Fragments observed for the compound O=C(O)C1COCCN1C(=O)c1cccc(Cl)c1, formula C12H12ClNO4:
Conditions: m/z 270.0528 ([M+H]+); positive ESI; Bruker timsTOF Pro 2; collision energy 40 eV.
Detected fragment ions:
74.0148:4[C6H2+] 75.0227:6[C6H3+] 86.0607:5[C4H8NO+] 111.0005:96[C6H4Cl+] 138.9956:100[C7H4ClO+]
Ion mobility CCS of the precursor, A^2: 156.8
